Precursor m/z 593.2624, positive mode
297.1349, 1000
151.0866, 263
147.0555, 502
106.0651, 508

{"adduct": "[2M+H]+", "formula": "C16H16N4O2", "fragments": "297.1349 C16H17N4O2+, 147.0555 C8H7N2O+, 106.0651 C7H8N+", "rdbe": "11", "smiles": "O=C(CCc1ccncc1)NCc1ccc2[nH]c(=O)[nH]c2c1", "instrument": "Bruker timsTOF Pro 2", "collision_energy": "60 eV", "ccs": "232.1"}
